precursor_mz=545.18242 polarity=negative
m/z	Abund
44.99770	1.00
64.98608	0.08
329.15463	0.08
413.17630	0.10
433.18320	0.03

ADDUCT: [M+HCOO]-
CANDIDATE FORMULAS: C25H31F3O5S (-0.4 ppm), C18H31F2N4O8P (-1.1 ppm), C15H36Cl2F2N8S2 (-1.5 ppm), C21H38FO6PS2 (+2.1 ppm), C15H26F6N6O6 (+4.8 ppm); 191 CHNOPSFCl formulas within 5 ppm
FORMULA: C25H31F3O5S
PRECURSOR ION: C26H32F3O7S-
FRAGMENTS: 413.17630 C22H28F3O2S-; 64.98608 CH2FS-; 44.99770 CHO2-
RDBE: 9
CLASS: Steroid esters
NAME: Fluticasone propionate
SMILES: CCC(=O)OC1(C(=O)SCF)C(C)CC2C3CC(F)C4=CC(=O)C=CC4(C)C3(F)C(O)CC21C
INSTRUMENT: Orbitrap ID-X
COLLISION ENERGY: NCE 20%
